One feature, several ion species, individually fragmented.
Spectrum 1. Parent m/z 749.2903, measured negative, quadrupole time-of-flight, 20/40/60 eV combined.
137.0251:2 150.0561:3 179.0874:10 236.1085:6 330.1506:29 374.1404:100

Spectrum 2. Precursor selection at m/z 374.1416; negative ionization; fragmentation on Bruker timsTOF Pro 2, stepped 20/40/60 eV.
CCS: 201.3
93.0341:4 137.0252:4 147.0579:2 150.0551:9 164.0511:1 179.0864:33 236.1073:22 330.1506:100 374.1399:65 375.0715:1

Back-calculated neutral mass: 375.1488 from 749.2903 as [2M-H]-, 375.1489 from 374.1416 as [M-H]-.
{"formula": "C20H22FNO5", "fragments": "from the [M-H]- precursor, 330.1506 C19H21FNO3-; 150.0551 C8H8NO2-; 93.0341 C6H5O-", "smiles": "Cc1oc(CN(C)C(=O)C2(c3ccc(F)cc3)CCOCC2)cc1C(=O)O"}
